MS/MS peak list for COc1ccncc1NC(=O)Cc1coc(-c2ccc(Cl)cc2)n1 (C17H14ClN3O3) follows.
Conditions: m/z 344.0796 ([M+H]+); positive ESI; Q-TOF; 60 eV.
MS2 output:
102.0470   35, 108.0326   25, 110.0482   100,
125.0719   38, 136.0275   78, 137.0159   65,
151.0513   62
